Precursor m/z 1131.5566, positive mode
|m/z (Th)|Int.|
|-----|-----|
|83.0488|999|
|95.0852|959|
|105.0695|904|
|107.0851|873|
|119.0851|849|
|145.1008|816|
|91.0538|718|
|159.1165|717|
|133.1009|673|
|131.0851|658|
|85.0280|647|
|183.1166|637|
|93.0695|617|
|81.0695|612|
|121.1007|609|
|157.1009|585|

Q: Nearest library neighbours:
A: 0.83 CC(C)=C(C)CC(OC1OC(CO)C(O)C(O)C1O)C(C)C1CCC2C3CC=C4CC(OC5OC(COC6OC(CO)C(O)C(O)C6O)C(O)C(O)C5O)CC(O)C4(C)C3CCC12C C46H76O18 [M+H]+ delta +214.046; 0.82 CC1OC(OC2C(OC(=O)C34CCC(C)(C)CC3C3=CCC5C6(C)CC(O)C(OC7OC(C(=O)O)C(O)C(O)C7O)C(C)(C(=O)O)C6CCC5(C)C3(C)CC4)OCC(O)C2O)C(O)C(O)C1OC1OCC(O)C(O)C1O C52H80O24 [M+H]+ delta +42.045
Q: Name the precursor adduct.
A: [M+H]+
Q: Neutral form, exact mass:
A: 1130.5509
Q: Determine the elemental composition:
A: C55H86O24
Q: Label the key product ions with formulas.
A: 107.0851 C8H11+, 105.0695 C8H9+, 83.0488 C5H7O+
Q: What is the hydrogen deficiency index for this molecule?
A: 13
Q: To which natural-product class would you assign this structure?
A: Terpenoids > Triterpenoids > Oleanane triterpenoids
Q: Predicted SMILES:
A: CC=C(C)C(=O)OC1C(OC(C)=O)C2(CO)C(O)CC3(C)C(=CCC4C5(C)CCC(OC6OC(C(=O)O)C(OC7OC(CO)C(O)C(O)C7O)C(O)C6OC6OC(CO)C(O)C(O)C6O)C(C)(CO)C5CCC43C)C2CC1(C)C
Q: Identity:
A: beta-Escin
Q: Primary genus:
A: Aesculus
Q: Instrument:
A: Orbitrap ID-X
Q: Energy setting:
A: 60% (normalized)
